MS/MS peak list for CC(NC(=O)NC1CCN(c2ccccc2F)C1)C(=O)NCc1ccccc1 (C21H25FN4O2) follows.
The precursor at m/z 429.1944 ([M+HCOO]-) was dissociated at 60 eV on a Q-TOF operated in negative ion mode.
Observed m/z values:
77.039 [0.09]; 106.066 [0.09]; 160.078 [0.11]; 177.104 [1.00]
